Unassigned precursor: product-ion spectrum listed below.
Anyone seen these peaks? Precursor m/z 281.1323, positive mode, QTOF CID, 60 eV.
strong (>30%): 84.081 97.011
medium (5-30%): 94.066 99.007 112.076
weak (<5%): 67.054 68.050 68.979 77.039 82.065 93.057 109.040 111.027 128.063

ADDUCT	[M+H]+
NEUTRAL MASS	280.1245
PRECURSOR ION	C14H21N2O2S+
FRAGMENTS	112.076 C6H10NO+, 97.011 C5H5S+, 84.081 C5H10N+
DIAGNOSTIC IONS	84.081 = tetrahydropyridinium (piperidine type)
FORMULA	C14H20N2O2S
RDBE	6
GROUPS	amide; piperidine; thiophene
SMILES	N1(C(=O)CCc2cccs2)CCC(C(=O)NC)CC1
